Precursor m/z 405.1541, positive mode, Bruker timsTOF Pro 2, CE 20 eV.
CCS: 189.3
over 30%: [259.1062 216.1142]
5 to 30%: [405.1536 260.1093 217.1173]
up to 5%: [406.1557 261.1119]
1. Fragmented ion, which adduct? [M+H]+
2. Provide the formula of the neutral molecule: C20H19F3N4O2
3. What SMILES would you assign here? CC(C(=O)Nc1ccccc1C#N)N(C)CC(=O)Nc1ccccc1C(F)(F)F
